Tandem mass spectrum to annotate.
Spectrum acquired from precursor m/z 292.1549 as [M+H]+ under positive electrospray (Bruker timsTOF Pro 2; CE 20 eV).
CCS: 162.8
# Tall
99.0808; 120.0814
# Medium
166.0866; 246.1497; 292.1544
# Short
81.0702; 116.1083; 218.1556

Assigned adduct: [M+H]+. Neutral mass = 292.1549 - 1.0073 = 291.1476 Da.
Mass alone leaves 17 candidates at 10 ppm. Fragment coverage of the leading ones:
C9H21N7O2S -0.4 ppm, 99%
C16H21NO4 +1.9 ppm, 99%
C10H22N5O3P +5.5 ppm, 99%
Rather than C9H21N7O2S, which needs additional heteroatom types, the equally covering C16H21NO4 is selected (+1.9 ppm, RDBE 7).
My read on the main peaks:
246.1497 C15H20NO2+, loss of formic acid (or H2O + CO) (CH2O2)
166.0866 C9H12NO2+, loss of C7H10O2
120.0814 C8H10N+, loss of C8H12O4; phenylalanine immonium
99.0808 C6H11O+, loss of C10H11NO3
Identified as C(Cc1ccccc1)(NC(=O)C1OC(C)CC1C)C(=O)O (molecular formula C16H21NO4).
